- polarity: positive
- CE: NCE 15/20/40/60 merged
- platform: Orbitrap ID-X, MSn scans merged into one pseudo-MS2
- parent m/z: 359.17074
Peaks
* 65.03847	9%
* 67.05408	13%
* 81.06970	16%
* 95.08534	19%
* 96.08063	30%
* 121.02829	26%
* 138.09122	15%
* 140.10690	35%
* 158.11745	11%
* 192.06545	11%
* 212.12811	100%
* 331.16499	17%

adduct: [M+H]+
candidate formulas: C18H22N4O4 (-1.8 ppm), C19H23FN4S (+2.0 ppm), C13H25F3N4O2S (-4.4 ppm), C11H27N4O7P (+4.8 ppm); 33 CHNOPSFCl formulas within 5 ppm
formula: C18H22N4O4
fragments: 212.12811 C11H18NO3+; 140.10690 C8H14NO+; 96.08063 C6H10N+
smiles: O=C(O)CCC1CCCN(C(=O)CCn2nnc3ccccc3c2=O)C1
